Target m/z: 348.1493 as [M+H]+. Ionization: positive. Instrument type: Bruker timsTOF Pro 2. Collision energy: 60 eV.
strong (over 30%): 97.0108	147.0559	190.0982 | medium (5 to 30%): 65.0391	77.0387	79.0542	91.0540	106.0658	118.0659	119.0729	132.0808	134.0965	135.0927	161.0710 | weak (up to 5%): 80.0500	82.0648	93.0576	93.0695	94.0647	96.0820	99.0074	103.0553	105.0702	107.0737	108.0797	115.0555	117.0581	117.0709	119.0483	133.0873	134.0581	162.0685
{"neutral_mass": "347.1416", "precursor_ion": "C16H22N5O2S+", "fragments": "190.0982 C10H12N3O+, 147.0559 C8H7N2O+, 97.0108 C5H5S+", "formula": "C16H21N5O2S", "rdbe": "9", "groups": "amide; tertiary amine; piperidine; thiophene; pyrazole", "smiles": "NC(=O)c1cc(C2CCCN(CC(=O)NCc3cccs3)C2)n[nH]1"}
